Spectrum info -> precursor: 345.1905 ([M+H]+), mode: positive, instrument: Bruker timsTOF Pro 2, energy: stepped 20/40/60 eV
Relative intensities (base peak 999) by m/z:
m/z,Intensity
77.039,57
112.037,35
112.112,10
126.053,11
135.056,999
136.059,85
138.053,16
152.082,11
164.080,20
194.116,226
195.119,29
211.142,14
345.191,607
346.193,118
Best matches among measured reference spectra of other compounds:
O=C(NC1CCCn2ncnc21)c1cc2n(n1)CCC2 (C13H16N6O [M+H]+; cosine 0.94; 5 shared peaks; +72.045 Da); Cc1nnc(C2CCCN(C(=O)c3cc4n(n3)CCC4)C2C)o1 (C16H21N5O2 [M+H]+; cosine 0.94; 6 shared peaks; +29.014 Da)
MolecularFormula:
C16H23F3N4O
Present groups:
amide; tertiary amine; piperidine; pyrazole; trifluoromethyl
SMILES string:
C(N1CCC(CCNC(=O)c2n[nH]c3c2CCC3)CC1)C(F)(F)F
Compound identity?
N-{2-[1-(2,2,2-trifluoroethyl)piperidin-4-yl]ethyl}-1H,4H,5H,6H-cyclopenta[c]pyrazole-3-carboxamide
